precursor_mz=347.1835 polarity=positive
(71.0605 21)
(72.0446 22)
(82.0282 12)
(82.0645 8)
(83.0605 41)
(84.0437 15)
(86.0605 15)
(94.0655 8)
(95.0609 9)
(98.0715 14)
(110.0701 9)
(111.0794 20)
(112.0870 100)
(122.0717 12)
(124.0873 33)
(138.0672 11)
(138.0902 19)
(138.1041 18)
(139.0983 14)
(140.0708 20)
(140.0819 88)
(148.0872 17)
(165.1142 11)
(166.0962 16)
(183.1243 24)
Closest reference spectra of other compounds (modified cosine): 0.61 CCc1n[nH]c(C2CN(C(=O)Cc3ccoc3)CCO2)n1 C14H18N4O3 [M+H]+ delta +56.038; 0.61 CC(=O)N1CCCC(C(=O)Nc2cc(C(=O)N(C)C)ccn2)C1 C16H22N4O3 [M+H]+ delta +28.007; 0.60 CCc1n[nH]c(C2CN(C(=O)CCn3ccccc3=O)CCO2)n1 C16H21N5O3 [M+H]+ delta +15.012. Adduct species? [M+H]+. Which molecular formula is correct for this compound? C16H22N6O3. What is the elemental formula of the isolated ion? C16H23N6O3+. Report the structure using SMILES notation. CCc1n[nH]c(C2CN(C(=O)CCc3nc(C4CC4)no3)CCO2)n1. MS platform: Bruker timsTOF Pro 2. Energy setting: 60 eV. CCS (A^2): 172.4.
